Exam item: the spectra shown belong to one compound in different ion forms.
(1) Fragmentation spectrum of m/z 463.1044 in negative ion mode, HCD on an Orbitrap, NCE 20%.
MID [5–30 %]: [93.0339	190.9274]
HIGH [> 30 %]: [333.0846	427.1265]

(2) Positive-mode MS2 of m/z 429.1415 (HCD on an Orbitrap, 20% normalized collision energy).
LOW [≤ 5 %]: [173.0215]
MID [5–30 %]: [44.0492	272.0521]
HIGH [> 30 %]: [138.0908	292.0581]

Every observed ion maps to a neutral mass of 428.1350 from 463.1044 as [M+Cl]-; 428.1342 from 429.1415 as [M+H]+.
Formula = C23H19F3N2O3
Fragments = from the [M+Cl]- precursor, 427.1265 C23H18F3N2O3-
Name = N-(2-phenoxyethyl)-2-{[2-(trifluoromethyl)benzoyl]amino}benzamide
Smiles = O=C(NCCOc1ccccc1)c1ccccc1NC(=O)c1ccccc1C(F)(F)F
